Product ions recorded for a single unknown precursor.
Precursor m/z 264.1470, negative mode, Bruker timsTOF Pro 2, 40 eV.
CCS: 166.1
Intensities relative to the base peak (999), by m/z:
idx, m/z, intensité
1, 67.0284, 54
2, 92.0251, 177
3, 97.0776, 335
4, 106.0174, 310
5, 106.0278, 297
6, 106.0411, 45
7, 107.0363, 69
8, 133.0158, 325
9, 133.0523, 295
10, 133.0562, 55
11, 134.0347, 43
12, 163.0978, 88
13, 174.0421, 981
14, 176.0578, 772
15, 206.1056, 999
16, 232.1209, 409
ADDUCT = [M-H]-
FORMULA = C12H19N5O2
RDBE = 6
SMILES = COCCN(CC(C)C)c1nc(=O)c2cn[nH]c2[nH]1
